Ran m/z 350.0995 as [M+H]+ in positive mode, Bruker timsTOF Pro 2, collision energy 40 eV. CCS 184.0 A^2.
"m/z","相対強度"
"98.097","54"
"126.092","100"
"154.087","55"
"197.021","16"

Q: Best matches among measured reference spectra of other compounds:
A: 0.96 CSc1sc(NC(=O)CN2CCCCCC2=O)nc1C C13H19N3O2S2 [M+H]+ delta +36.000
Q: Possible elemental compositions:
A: C16H19N3O2S2 (+1.0 ppm), C13H17F6NOS (-3.7 ppm), C15H16ClN5O3 (-5.6 ppm), C12H20F4NO2PS (+9.7 ppm); 96 CHNOPSFCl formulas within 10 ppm
Q: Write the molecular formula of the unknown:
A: C16H19N3O2S2
Q: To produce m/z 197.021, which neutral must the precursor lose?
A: C8H11NO2
Q: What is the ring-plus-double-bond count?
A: 9
Q: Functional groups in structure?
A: amide; lactam; thiophene; thiazole
Q: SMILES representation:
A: Cc1ccc(-c2csc(NC(=O)CN3CCCCCC3=O)n2)s1
